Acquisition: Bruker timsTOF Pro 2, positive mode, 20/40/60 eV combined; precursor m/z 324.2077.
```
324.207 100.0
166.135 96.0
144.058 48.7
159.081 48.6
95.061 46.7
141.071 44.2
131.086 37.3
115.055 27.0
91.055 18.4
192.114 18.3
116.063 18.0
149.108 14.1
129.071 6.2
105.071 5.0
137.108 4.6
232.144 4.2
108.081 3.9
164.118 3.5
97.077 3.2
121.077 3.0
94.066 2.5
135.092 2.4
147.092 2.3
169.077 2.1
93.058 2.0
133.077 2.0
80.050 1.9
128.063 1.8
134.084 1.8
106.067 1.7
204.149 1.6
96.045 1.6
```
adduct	[M+H]+
neutral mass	323.1998
formula	C20H25N3O
fragments	166.135 C9H16N3+; 159.081 C11H11O+; 144.058 C8H6N3+
smiles	Cc1ccccc1C1CC1C(=O)N1CCC(Cc2cnn(C)c2)C1
